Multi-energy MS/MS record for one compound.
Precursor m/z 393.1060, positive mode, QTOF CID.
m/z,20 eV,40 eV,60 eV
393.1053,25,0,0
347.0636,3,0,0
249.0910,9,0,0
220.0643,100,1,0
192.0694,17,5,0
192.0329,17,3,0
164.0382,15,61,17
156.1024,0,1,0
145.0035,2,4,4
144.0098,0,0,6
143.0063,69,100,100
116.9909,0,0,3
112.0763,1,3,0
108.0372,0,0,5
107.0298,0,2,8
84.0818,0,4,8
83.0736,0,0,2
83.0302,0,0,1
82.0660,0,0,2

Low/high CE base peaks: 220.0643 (C8H14NO4S+) / 143.0063 (C7H5ClF+).
{"adduct": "[M+H]+", "formula": "C16H22ClFN2O4S", "smiles": "CCOC(=O)C1CCCN(S(=O)(=O)N(C)Cc2c(F)cccc2Cl)C1"}
